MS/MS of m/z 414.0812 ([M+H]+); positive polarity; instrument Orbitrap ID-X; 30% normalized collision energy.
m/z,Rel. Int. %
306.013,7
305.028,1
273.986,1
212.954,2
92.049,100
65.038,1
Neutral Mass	413.0739
Formula	C20H20BrN3O2
Fragments	306.013 C14H13BrNO2+; 92.049 C6H6N+
Groups	methoxy, secondary amine, benzene ring, pyridine, aryl bromide
Smiles	COc1cc(CNCc2ccccn2)cc(Br)c1OCc1cccnc1
